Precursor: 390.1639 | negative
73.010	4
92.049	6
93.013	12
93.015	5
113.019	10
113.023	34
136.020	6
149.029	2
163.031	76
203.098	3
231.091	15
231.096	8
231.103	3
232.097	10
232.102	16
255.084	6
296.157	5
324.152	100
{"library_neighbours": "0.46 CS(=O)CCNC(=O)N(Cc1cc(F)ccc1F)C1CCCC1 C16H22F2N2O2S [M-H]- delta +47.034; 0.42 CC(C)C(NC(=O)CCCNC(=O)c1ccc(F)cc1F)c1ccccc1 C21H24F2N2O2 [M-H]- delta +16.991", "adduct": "[M+HCOO]-", "candidate_formulas": "C10H24FN5O7 (-0.8 ppm), C19H21F2N3O (+1.2 ppm), C11H25F2N5O3S (+3.1 ppm); 46 CHNOPSFCl formulas within 10 ppm", "formula": "C19H21F2N3O", "smiles": "O=C(NCc1cccnc1)N(Cc1cc(F)ccc1F)C1CCCC1", "instrument": "Bruker timsTOF Pro 2", "collision_energy": "20/40/60 eV combined", "ccs": "192.5"}
